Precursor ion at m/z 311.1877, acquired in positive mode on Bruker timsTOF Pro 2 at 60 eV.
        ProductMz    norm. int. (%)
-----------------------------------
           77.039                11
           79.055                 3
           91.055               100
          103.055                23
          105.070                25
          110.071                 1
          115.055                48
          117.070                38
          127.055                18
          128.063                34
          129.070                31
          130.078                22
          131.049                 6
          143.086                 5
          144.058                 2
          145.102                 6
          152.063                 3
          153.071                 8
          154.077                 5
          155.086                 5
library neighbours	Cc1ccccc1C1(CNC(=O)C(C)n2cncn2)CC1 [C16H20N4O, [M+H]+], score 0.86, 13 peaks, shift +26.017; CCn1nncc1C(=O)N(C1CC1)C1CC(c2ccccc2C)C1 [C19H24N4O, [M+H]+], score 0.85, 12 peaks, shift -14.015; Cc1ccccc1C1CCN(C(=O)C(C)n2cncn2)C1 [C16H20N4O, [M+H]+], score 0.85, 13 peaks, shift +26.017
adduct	[M+H]+
neutral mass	310.1794
formula	C18H22N4O
diagnostic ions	91.055 = benzyl/tropylium; 77.039 = phenyl
smiles	O=C(N1CCC(c2nnc[nH]2)C1)C1(CCc2ccccc2)CC1
